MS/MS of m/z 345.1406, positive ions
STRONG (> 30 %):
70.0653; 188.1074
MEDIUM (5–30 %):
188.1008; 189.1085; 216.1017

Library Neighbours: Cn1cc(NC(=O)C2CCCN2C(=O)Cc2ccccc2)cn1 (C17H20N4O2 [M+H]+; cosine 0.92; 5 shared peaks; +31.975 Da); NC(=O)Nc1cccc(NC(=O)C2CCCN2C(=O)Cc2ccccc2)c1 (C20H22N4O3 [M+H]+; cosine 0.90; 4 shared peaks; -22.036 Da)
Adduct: [M+H]+
Candidate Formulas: C19H18F2N2O2 (-0.9 ppm), C14H24N4O2S2 (-2.2 ppm), C9H24N6O4S2 (+9.5 ppm); 71 CHNOPSFCl formulas within 10 ppm
Formula: C19H18F2N2O2
Groups: amide; benzene ring; pyrrolidine; aryl fluoride
Name: N-(2,5-difluorophenyl)-1-(2-phenylacetyl)pyrrolidine-2-carboxamide
Smiles: O=C(Nc1cc(F)ccc1F)C1CCCN1C(=O)Cc1ccccc1
Instrument: Bruker timsTOF Pro 2
Collision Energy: 20/40/60 eV combined
Ccs: 254.3
